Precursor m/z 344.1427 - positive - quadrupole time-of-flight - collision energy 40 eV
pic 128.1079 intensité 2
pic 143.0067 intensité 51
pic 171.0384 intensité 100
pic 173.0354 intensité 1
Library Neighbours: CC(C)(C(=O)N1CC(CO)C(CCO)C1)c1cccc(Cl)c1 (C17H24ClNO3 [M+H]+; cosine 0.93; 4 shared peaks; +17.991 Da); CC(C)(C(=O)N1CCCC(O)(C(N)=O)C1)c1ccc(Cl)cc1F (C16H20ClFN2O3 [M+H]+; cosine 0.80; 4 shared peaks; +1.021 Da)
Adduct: [M+H]+
Formula: C17H23ClFNO3
Name: 2-(4-chloro-2-fluorophenyl)-N-{[3-(2-hydroxyethyl)oxolan-3-yl]methyl}-2-methylpropanamide
Smiles: CC(C)(C(=O)NCC1(CCO)CCOC1)c1ccc(Cl)cc1F
